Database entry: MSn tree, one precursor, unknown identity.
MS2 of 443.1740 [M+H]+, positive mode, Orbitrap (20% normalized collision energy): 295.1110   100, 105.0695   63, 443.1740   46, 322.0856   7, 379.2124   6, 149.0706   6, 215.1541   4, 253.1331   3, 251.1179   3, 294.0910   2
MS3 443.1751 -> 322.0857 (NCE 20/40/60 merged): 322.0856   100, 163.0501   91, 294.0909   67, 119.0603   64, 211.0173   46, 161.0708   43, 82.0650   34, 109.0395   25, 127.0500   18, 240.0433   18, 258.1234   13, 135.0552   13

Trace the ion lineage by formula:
C22H27N4O4S+ -(C8H11N)-> C14H16N3O4S+
{"formula": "C22H26N4O4S", "name": "1-{[5-(3-METHYL-1H-PYRAZOL-5-YL)FURAN-2-YL]SULFONYL}-N-[(3-METHYLPHENYL)METHYL]PIPERIDINE-4-CARBOXAMIDE", "smiles": "c1c(-c2ccc(S(=O)(=O)N3CCC(C(=O)NCc4cccc(C)c4)CC3)o2)n[nH]c1C"}
